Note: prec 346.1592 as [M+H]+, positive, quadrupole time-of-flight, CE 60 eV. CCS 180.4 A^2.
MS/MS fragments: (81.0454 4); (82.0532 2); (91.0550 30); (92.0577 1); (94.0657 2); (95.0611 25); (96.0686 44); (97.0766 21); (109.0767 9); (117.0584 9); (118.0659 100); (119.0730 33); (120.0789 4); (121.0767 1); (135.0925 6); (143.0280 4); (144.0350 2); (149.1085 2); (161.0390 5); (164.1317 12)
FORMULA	C18H23N3O2S
SMILES	Cc1nn(CC2CCC2)c(C)c1S(=O)(=O)N1CCc2ccccc21
